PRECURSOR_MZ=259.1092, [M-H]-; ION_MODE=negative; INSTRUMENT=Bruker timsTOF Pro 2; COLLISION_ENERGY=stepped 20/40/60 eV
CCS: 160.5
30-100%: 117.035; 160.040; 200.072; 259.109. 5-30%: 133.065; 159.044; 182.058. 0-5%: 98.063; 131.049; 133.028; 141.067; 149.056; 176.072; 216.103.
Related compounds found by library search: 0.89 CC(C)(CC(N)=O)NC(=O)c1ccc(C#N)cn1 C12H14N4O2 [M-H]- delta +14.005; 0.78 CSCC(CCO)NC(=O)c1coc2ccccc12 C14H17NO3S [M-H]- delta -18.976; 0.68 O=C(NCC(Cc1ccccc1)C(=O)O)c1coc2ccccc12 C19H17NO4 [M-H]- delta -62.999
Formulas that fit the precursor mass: C14H16N2O3 (+1.5 ppm), C12H21O4P (-4.9 ppm), C7H13FN8O2 (+7.4 ppm), C12H13FN6 (-8.1 ppm); 18 CHNOPSFCl formulas within 10 ppm
Formula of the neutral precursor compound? C14H16N2O3
Which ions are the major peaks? 200.072 C12H10NO2-, 160.040 C9H6NO2-, 141.067 C6H9N2O2-, 117.035 C8H5O-
Tentative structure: CC(C)(CC(N)=O)NC(=O)c1coc2ccccc12
